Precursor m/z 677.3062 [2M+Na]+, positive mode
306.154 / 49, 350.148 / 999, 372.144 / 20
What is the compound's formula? C18H21N3O3. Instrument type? Bruker timsTOF Pro 2. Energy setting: 40 eV. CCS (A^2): 252.8.
